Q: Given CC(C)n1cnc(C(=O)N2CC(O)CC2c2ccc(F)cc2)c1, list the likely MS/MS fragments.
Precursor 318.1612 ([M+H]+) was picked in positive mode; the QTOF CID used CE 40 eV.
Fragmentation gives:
95.024:759[C4H3N2O+] 137.072:999 155.082:58
